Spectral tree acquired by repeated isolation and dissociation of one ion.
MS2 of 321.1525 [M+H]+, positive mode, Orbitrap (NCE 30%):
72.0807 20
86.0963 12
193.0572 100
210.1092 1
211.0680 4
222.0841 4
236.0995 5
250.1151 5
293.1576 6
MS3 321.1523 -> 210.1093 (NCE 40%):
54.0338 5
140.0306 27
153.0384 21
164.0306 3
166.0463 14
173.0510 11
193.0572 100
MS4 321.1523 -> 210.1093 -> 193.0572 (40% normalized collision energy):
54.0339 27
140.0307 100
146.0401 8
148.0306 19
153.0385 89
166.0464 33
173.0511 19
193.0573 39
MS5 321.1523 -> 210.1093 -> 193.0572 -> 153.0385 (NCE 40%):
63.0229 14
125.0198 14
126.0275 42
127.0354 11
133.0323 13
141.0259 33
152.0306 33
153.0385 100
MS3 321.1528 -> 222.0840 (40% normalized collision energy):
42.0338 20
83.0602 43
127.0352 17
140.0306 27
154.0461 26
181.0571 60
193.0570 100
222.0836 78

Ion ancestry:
C16H19F2N4O+ -(C5H9NO)-> C11H10F2N3+
What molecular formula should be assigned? C16H18F2N4O. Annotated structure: CC1CN(Cc2ccn(-c3c(F)cccc3F)n2)CC(=O)N1C.
